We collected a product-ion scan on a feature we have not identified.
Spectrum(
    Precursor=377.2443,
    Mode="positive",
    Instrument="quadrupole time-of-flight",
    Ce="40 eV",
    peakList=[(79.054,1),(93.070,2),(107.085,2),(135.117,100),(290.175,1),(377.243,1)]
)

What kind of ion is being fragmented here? [M+H]+. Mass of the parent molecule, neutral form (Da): 376.2362. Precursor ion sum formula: C21H33N2O4+. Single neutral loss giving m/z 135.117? C11H18N2O4. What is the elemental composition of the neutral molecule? C21H32N2O4. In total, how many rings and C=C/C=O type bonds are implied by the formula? 7. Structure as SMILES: O=C(C(C(=O)N1CCOCC1)C12CC3CC(CC(C3)C1)C2)N1CCOCC1.
